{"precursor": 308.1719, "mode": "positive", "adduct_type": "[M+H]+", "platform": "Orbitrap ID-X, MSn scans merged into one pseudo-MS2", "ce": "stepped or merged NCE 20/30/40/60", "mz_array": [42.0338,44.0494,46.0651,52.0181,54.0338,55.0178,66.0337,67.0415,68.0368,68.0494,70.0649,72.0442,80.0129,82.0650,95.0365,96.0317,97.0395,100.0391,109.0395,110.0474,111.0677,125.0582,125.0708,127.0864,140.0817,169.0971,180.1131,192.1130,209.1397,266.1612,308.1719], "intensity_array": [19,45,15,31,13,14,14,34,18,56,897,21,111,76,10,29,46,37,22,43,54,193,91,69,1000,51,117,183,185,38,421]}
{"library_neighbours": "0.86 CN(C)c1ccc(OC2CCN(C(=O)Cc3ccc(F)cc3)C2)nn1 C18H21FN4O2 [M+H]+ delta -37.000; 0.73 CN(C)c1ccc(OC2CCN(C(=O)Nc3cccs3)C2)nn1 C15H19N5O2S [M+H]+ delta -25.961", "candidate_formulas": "C14H21N5O3 (+0.6 ppm), C14H29NO2S2 (+2.1 ppm), C12H26N3O4P (-4.8 ppm), C13H25NO7 (+5.0 ppm); 8 CHNOPSFCl formulas within 5 ppm", "formula": "C14H21N5O3", "fragments": "209.1397 C10H17N4O+; 192.1130 C10H14N3O+; 140.0817 C6H10N3O+; 125.0582 C5H7N3O+; 70.0649 C4H8N+", "smiles": "CC(=O)NCC(=O)N1CCC(Oc2ccc(N(C)C)nn2)C1"}
